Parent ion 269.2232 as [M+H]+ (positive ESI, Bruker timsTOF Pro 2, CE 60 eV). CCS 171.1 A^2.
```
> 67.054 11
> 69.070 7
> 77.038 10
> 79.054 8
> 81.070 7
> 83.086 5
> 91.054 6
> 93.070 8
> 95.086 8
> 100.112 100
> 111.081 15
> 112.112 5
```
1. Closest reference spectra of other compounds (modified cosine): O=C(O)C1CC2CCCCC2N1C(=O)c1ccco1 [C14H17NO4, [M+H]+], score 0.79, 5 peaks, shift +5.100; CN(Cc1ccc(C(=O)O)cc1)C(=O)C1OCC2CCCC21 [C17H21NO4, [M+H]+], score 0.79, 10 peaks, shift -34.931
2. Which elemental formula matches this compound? C15H28N2O2
3. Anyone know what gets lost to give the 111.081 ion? C8H18N2O
4. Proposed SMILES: CC1CCN(C(=O)CNC(C)C2CCOCC2)CC1
